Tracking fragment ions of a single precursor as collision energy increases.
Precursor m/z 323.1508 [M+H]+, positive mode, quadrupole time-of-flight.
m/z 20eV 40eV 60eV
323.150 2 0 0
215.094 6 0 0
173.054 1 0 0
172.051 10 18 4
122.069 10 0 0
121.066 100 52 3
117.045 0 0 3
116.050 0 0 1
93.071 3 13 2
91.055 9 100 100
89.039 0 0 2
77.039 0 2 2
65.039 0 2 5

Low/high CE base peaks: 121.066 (C8H9O+) / 91.055 (C7H7+).
- Determine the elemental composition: C18H18N4O2
- Give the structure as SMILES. COc1ccccc1CN(C)C(=O)c1cnn(-c2ccccc2)n1
